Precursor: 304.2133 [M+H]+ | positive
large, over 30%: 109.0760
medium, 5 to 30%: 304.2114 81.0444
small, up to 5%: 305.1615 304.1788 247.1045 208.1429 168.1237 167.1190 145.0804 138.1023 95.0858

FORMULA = C16H25N5O
PRECURSOR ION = C16H26N5O+
FRAGMENTS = 167.1190 C9H15N2O+, 109.0760 C6H9N2+, 81.0444 C4H5N2+
NAME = [(1-ethyl-1H-imidazol-5-yl)methyl]({[(2R,3S)-2-(1-methyl-1H-imidazol-2-yl)oxan-3-yl]methyl})amine
SMILES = CCn1cncc1CNCC1CCCOC1c1nccn1C
INSTRUMENT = Bruker timsTOF Pro 2
COLLISION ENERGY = stepped 20/40/60 eV
CCS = 171.4
